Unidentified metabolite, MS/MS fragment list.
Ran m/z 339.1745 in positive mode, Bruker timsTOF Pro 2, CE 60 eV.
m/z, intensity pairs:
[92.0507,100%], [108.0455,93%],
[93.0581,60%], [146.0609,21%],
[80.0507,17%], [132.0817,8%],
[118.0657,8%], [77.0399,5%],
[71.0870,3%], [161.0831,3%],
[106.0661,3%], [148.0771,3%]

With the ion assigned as [M+H]+, the free molecule has mass 339.1745 - 1.0073 = 338.1672.
formula_candidates=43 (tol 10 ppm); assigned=C17H26N2O3S; error=+2.4 ppm; rdbe=6
Proposed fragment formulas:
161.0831 C10H11NO+, loss of C7H16NO2S
132.0817 C9H10N+, loss of C8H17NO3S
93.0581 C6H7N+, loss of C11H20NO3S
92.0507 C6H6N+, loss of C11H21NO3S
80.0507 C5H6N+, loss of C12H21NO3S
77.0399 C6H5+, loss of C11H22N2O3S; phenyl
71.0870 C5H11+, loss of C12H16N2O3S
Fragment-to-structure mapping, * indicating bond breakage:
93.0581 *Nc1ccc(*)cc1
92.0507 *Nc1ccc(*)cc1
77.0399 *c1ccc(*)cc1
71.0870 *C(CC)CC
Hence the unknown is CCC(CC)C(=O)Nc1ccc(S(=O)(=O)NC2CCCC2)cc1, corresponding to C17H26N2O3S.
Exact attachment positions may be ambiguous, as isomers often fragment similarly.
